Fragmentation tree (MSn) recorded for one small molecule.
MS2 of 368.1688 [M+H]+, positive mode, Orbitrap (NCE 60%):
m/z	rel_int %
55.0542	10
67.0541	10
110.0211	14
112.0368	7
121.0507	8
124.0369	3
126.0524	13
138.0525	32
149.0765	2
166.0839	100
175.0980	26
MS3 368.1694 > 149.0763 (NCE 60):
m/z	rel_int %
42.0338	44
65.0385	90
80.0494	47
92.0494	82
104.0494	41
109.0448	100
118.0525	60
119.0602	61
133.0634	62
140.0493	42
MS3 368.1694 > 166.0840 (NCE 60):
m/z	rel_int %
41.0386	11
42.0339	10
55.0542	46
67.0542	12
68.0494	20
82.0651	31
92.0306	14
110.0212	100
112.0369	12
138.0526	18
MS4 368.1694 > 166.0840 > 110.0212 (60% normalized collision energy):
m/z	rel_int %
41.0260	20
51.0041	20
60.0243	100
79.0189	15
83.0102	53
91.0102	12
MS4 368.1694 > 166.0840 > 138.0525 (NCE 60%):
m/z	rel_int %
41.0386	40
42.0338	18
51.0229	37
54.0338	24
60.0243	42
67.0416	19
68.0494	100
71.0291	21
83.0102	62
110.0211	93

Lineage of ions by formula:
C17H21F3N5O+ -(C10H10N4O)-> C7H11F3N+ -(C4H8)-> C3H3F3N+
C17H21F3N5O+ -(C10H10N4O)-> C7H11F3N+ -(C2H4)-> C5H7F3N+
- Write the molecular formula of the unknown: C17H20F3N5O
- Please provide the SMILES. Cn1cnc(-c2cccc(NC(=O)C3CCCN(CC(F)(F)F)C3)c2)n1
